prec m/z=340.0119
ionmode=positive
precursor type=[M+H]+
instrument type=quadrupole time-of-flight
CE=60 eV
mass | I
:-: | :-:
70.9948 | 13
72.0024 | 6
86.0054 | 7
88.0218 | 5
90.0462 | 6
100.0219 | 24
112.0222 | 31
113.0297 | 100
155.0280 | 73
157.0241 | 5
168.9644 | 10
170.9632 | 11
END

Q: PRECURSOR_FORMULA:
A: C13H15BrN3OS+
Q: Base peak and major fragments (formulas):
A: 155.0280 C6H7N2OS+, 113.0297 C5H7NS+, 112.0222 C5H6NS+
Q: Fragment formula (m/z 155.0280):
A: C6H7N2OS+
Q: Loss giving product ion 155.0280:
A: C7H8BrN
Q: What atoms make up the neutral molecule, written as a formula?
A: C13H14BrN3OS
Q: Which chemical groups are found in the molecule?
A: urea, benzene ring, thiazole, aryl bromide
Q: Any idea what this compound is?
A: 1-[(4-bromophenyl)methyl]-3-[(2-methyl-1,3-thiazol-5-yl)methyl]urea
Q: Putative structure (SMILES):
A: Cc1ncc(CNC(=O)NCc2ccc(Br)cc2)s1
